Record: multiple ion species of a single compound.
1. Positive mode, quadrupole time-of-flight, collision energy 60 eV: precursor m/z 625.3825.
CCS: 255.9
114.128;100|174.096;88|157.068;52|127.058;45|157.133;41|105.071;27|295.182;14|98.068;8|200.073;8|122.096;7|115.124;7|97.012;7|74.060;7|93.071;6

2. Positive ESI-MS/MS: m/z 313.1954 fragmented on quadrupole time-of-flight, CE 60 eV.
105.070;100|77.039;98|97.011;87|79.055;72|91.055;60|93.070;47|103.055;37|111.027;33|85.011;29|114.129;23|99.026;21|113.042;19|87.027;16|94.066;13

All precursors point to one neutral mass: 312.1876 from 625.3825 as [2M+H]+; 312.1881 from 313.1954 as [M+H]+.
1. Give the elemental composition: C16H28N2O2S
2. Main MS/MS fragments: from the [2M+H]+ precursor, 174.096 C8H16NOS+; 157.133 C8H17N2O+; 157.068 C8H13OS+; 127.058 C7H11S+; 114.128 C7H16N+
3. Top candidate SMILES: CCCC1(CNC(=O)NC2CCOC3(CCSC3)C2)CC1
